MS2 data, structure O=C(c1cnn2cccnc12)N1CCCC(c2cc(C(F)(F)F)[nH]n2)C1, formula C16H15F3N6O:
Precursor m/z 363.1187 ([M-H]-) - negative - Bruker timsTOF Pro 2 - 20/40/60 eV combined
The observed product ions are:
    107.061 27 <C6H7N2->
    118.042 83
    161.032 60 <C6H4F3N2->
    218.091 1000 <C9H11F3N3->
    264.052 27
    363.117 478 <C16H14F3N6O->
Ion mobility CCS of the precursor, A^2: 189.3
